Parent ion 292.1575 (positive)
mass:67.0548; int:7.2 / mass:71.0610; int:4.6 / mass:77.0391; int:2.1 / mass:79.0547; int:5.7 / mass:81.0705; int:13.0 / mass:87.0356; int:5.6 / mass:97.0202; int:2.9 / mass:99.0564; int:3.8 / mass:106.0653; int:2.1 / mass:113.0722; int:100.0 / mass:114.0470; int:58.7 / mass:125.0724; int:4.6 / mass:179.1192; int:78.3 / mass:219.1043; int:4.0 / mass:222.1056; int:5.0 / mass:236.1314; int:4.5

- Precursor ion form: [M+H]+
- What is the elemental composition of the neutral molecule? C14H18FN5O
- Assign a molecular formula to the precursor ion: C14H19FN5O+
- If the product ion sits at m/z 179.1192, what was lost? C4H4FN3
- What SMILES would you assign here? CCc1nnc(CC2CCC(Nc3ncc(F)cn3)C2)o1
- Compound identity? N-[(1S,3R)-3-[(5-ethyl-1,3,4-oxadiazol-2-yl)methyl]cyclopentyl]-5-fluoropyrimidin-2-amine
- MS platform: Bruker timsTOF Pro 2
- Energy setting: 40 eV
- CCS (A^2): 164.6
